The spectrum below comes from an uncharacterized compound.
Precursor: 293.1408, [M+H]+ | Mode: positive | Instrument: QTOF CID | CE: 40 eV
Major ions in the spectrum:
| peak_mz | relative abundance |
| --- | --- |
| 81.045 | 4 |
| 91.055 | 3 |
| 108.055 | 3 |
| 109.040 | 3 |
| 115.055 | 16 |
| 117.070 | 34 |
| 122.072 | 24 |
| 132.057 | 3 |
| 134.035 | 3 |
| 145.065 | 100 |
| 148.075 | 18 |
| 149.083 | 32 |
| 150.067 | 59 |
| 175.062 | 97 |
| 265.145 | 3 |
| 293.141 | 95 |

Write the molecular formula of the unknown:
C17H16N4O
What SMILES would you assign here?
Cc1nc2ccc(NC(=O)c3ccc4c(c3)CCC4)cn2n1
